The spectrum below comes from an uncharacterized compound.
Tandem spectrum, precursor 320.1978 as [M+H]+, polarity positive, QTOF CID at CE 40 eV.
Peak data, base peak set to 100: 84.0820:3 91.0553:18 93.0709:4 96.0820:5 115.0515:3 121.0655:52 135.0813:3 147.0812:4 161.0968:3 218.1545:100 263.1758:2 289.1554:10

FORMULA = C17H25N3O3
SMILES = CNC(=O)NC(=O)CN1CCCC(Cc2ccccc2OC)C1
NAME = 1-(2-{3-[(2-methoxyphenyl)methyl]piperidin-1-yl}acetyl)-3-methylurea
